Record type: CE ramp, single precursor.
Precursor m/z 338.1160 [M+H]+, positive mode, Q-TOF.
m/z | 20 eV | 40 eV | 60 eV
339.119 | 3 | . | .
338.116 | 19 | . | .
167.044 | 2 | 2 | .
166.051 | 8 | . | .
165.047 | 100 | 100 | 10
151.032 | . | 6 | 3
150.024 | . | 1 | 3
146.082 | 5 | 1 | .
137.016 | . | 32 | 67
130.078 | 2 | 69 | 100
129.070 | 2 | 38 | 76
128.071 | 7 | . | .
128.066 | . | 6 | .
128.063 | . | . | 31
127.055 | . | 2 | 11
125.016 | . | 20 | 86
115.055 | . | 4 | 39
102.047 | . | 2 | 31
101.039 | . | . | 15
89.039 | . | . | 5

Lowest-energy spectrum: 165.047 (C10H10Cl+) on top. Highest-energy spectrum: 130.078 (C10H10+) on top.
Formula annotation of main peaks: 165.047 C10H10Cl+; 137.016 C8H6Cl+; 130.078 C10H10+; 129.070 C10H9+; 128.063 C10H8+; 127.055 C10H7+; 125.016 C7H6Cl+; 115.055 C9H7+
What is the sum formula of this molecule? C17H20ClNO4
Best-matching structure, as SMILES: O=C(O)CC1CN(C(=O)C2(c3cccc(Cl)c3)CCC2)CCO1
Any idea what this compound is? 2-{4-[1-(3-chlorophenyl)cyclobutanecarbonyl]morpholin-2-yl}acetic acid
